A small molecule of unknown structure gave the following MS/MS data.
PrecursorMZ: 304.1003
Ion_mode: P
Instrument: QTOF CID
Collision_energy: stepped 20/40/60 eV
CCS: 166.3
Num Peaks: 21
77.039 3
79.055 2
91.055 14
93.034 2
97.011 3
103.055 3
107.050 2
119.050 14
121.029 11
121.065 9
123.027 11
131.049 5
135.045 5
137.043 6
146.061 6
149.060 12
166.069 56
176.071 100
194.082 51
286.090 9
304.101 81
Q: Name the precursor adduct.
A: [M+H]+
Q: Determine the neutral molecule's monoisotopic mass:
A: 303.0929
Q: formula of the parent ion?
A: C16H18NO3S+
Q: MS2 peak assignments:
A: 194.082 C10H12NO3+, 176.071 C10H10NO2+, 166.069 C9H12NS+, 149.060 C9H9O2+, 123.027 C7H7S+, 121.029 C7H5O2+, 119.050 C8H7O+, 91.055 C7H7+
Q: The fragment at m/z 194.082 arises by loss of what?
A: C6H6S
Q: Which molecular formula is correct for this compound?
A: C16H17NO3S
Q: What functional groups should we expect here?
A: carboxylic acid, tertiary amine, benzene ring, thiophene
Q: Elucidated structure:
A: O=C(O)c1ccccc1OCCN1CCc2sccc2C1
